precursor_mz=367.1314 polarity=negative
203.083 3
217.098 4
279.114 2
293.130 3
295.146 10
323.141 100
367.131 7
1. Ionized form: [M-H]-
2. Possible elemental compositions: C12H25ClN6O3S (-2.9 ppm), C20H20N2O5 (+4.0 ppm), C11H23F3N2O8 (-5.4 ppm), C11H25ClF3N4O2P (+8.4 ppm), C18H20N6OS (-8.8 ppm); 101 CHNOPSFCl formulas within 10 ppm
3. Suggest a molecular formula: C20H20N2O5
4. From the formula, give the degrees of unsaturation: 12
5. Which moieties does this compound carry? carboxylic acid; amide; lactam; methoxy; benzene ring
6. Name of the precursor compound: 2-methoxy-5-({[3-(2-oxopyrrolidin-1-yl)phenyl]formamido}methyl)benzoic acid
7. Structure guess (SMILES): COc1ccc(CNC(=O)c2cccc(N3CCCC3=O)c2)cc1C(=O)O
8. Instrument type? Bruker timsTOF Pro 2
9. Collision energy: 20 eV
10. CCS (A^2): 188.1
